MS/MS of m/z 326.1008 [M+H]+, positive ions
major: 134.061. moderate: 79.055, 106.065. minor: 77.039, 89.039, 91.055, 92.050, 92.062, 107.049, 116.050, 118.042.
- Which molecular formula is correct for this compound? C16H14F3NO3
- Proposed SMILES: FC(F)(F)COc1ccccc1OCc1cccc(C(N)=O)c1
- Which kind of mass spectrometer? Bruker timsTOF Pro 2
- CE: 40 eV
- Collision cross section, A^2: 166.0
